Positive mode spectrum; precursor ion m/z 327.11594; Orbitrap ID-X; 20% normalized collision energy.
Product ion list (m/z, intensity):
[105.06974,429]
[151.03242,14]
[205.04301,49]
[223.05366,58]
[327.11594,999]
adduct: [M+H]+
formula: C18H18N2O2S
smiles: O=C(O)CCn1c(SCCc2ccccc2)nc2ccccc21
name: 3-(2-[(2-Phenylethyl)thio]-1H-benzimidazol-1-yl)propanoic acid
